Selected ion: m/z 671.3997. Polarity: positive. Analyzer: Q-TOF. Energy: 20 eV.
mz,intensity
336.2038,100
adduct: [2M+H]+
neutral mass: 335.1957
formula: C16H25N5O3
precursor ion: C32H51N10O6+
fragments: 336.2038 C16H26N5O3+
